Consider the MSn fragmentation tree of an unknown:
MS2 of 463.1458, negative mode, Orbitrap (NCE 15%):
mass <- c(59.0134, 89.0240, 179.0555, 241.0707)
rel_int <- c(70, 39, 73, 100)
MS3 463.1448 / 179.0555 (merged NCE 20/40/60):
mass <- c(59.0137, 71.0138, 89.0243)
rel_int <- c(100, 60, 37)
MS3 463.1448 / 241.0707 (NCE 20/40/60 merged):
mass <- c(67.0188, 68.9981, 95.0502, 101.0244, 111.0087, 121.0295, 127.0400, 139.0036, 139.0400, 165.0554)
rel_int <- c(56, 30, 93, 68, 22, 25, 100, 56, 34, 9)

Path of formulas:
C19H27O13-, minus C13H16O7 gives C6H11O6-
C19H27O13-, minus C8H14O7 gives C11H13O6-
{"adduct": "[M-H]-", "formula": "C19H28O13", "class": "Terpene glycosides", "np_class": "Terpenoids; Monoterpenoids; Secoiridoid monoterpenoids", "smiles": "COC(=O)C1=COC(OC2OC(CO)C(O)C(O)C2O)C(C(C)OC(C)=O)C1CC(=O)O", "name": "Diderroside", "reported_from": "Calycophyllum spruceanum"}
